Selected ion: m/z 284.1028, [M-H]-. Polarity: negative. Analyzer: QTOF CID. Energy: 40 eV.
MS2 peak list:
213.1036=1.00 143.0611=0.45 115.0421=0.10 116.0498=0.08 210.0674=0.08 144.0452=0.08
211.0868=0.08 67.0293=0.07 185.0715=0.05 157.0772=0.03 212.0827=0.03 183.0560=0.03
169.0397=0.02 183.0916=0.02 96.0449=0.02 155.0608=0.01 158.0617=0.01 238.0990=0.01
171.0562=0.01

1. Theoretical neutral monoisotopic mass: 285.1113
2. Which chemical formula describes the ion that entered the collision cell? C15H14N3O3-
3. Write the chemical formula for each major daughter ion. 213.1036 C13H13N2O-, 210.0674 C12H8N3O-, 144.0452 C9H6NO-, 143.0611 C9H7N2-, 116.0498 C8H6N-
4. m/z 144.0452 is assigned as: C9H6NO-
5. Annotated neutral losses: C3H6O2 (C3H6O2 (methyl acetate or propionic acid)) to 210.0674
6. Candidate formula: C15H15N3O3
7. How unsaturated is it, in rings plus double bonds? 10
8. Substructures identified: carboxylic acid; amide; benzene ring; pyrrolidine; pyrazole
9. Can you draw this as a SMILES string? O=C(O)C1CCCN1C(=O)c1cccc(-n2cccn2)c1
10. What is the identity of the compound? 1-[3-(1H-pyrazol-1-yl)benzoyl]pyrrolidine-2-carboxylic acid
